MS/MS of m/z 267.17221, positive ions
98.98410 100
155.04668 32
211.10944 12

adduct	[M+H]+
formula	C12H27O4P
precursor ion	C12H28O4P+
fragments	211.10944 C8H20O4P+; 155.04668 C4H12O4P+
name	Tributyl phosphate
smiles	CCCCOP(=O)(OCCCC)OCCCC
instrument	Orbitrap ID-X
collision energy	NCE 15
